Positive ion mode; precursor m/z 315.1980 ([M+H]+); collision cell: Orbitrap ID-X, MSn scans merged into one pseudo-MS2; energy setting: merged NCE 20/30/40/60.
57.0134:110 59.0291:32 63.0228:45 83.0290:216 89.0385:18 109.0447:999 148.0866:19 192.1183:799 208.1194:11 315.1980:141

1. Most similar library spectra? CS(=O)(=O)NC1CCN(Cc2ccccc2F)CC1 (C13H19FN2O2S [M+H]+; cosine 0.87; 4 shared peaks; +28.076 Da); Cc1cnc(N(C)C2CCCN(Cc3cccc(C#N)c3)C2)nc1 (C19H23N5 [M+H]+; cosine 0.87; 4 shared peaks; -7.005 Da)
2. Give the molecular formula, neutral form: C18H23FN4
3. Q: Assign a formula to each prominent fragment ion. 192.1183 C12H15FN+; 109.0447 C7H6F+; 63.0228 C5H3+
4. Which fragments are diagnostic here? 109.0447 = fluorobenzyl
5. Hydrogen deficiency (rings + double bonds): 9
6. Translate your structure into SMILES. Cc1cnc(N(C)C2CCCN(Cc3ccccc3F)C2)nc1
